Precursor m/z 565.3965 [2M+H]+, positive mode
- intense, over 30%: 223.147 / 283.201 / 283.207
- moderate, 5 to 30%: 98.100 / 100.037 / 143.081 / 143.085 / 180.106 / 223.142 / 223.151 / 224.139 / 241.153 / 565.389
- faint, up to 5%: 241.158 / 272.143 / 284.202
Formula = C15H26N2O3
Fragments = 283.201 C15H27N2O3+; 241.153 C12H21N2O3+; 143.081 C6H11N2O2+
Rdbe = 4
Groups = amide; lactam
Smiles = CC(C)OC1CCC(NC(=O)C2CC(=O)N(C)C2)CC1
Instrument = Bruker timsTOF Pro 2
Collision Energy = 20/40/60 eV combined
Ccs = 245.7
